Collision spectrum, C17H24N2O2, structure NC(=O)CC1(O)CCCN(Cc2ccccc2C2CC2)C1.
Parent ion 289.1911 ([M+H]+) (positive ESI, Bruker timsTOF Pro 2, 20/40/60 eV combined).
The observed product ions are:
91.0547 (0.67)  103.0547 (0.02)  115.0548 (0.13)  116.0625 (0.19)  128.0625 (0.05)  129.0703 (0.13)  131.0863 (0.68)  230.1547 (0.03)  271.1817 (0.20)  289.1918 (1.00)
